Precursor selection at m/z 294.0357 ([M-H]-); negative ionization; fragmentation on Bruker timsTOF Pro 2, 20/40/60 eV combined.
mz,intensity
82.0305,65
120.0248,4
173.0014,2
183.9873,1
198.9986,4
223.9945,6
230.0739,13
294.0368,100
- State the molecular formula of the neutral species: C12H10FN3O3S
- Write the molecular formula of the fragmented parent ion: C12H9FN3O3S-
- What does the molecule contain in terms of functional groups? nitrile; sulfonamide; benzene ring; aryl fluoride
- Best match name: 2-cyano-3-fluoro-N-[(5-methyl-1,3-oxazol-2-yl)methyl]benzene-1-sulfonamide
- What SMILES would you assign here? Cc1cnc(CNS(=O)(=O)c2cccc(F)c2C#N)o1
